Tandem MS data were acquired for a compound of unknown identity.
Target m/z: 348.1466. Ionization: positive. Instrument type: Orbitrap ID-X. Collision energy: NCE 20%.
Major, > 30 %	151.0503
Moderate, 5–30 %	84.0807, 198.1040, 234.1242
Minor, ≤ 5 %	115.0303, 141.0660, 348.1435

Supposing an [M+H]+ ion, M works out to 348.1466 - 1.0073 = 347.1393 Da.
33 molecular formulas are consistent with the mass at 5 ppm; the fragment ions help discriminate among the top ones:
C16H18FN5O3 -0.1 ppm, 100%
C17H22N3O3P -1.6 ppm, 100%
C18H22ClN3O2 -2.1 ppm, 100%
C13H19F2N5O4 -3.4 ppm, 100%
The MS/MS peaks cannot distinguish C16H18FN5O3 from C17H22N3O3P. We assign C16H18FN5O3 (-0.1 ppm error, RDBE 10).
Interpretation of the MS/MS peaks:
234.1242 C12H16N3O2+, loss of C4H3FN2O
198.1040 C9H13FN3O+, loss of C7H6N2O2
151.0503 C7H7N2O2+, loss of C9H12FN3O
84.0807 C5H10N+, loss of C11H9FN4O3; tetrahydropyridinium (piperidine type)
Fragment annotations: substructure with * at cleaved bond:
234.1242 *C1CCN(C(=O)Cn2cnc(C)cc2=O)CC1
198.1040 *N1CCC(Oc2ncc(F)cn2)CC1
151.0503 *C(=O)Cn1cnc(C)cc1=O
84.0807 *C1CCN(*)CC1
ID: Cc1cc(=O)n(CC(=O)N2CCC(Oc3ncc(F)cn3)CC2)cn1  FORMULA: C16H18FN5O3
